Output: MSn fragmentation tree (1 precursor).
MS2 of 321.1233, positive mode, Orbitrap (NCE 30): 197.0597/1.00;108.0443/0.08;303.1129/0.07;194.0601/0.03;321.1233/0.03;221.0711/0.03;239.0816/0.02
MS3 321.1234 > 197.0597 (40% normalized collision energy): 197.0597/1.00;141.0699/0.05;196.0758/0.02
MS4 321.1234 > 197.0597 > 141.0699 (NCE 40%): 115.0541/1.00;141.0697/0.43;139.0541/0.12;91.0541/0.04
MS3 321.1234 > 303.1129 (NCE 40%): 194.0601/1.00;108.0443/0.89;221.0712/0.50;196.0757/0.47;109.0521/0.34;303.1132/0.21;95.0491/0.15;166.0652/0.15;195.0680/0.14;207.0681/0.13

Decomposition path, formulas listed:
C19H17N2O3+ -(C6H8N2O)-> C13H9O2+ -(C2O2)-> C11H9+
C19H17N2O3+ -(H2O)-> C19H15N2O2+
ADDUCT: [M+H]+
FORMULA: C19H16N2O3
SMILES: Cc1ccc(C=NNC(=O)c2ccccc2Oc2ccccc2)o1
